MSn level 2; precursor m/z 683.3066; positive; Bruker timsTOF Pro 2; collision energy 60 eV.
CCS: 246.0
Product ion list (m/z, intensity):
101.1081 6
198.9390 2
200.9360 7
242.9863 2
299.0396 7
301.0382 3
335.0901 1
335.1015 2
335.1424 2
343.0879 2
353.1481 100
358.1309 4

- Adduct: [2M+Na]+
- Which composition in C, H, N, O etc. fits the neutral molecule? C18H22N2O4
- Fragment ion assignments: 353.1481 C18H22N2NaO4+, 101.1081 C5H13N2+
- SMILES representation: O=C(O)C1CCC(NC(=O)CN2C(=O)CCc3ccccc32)CC1
